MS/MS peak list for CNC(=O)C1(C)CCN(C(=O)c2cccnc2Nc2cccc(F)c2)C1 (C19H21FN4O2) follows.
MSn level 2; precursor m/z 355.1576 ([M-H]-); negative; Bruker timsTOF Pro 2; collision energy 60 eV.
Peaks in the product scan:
- above 30% of base peak: 185.052 [C11H6FN2-] / 187.069 [C11H8FN2-]
- 5-30%: 93.046 [C5H5N2-] / 165.044 / 112.076 [C6H10NO-] / 212.060 [C12H8N2O2-] / 110.043 [C6H5FN-]
CCS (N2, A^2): 196.5
